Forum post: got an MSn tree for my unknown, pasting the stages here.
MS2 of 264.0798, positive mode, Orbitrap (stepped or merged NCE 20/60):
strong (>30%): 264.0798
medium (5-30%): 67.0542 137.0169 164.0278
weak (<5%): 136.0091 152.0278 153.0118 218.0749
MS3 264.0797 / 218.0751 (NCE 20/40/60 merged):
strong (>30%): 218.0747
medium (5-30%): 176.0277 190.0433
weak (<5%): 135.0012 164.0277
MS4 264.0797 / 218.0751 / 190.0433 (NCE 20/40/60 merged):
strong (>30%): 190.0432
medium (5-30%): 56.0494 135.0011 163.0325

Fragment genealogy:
C12H14N3O2S+, minus CH2O2 gives C11H12N3S+, minus C2H4 gives C9H8N3S+
Question: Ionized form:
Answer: [M+H]+
Question: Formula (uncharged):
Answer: C12H13N3O2S
Question: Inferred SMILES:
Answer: O=C(O)C1CCCN(c2ncnc3sccc23)C1
